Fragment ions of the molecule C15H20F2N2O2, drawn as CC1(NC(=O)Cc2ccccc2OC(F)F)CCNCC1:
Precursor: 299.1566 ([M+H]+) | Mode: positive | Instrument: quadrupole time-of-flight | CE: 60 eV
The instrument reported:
69.0709 (4, C5H9+), 77.0398 (44), 79.0556 (100), 81.0594 (2), 81.0708 (4, C6H9+), 82.0658 (3, C5H8N+), 83.0302 (11), 90.0454 (2, C7H6+), 91.0554 (52), 98.0975 (41, C6H12N+), 106.0659 (30), 107.0499 (99), 109.0460 (62), 119.0510 (7), 134.0594 (2, C8H8NO+), 135.0453 (44, C8H7O2+)
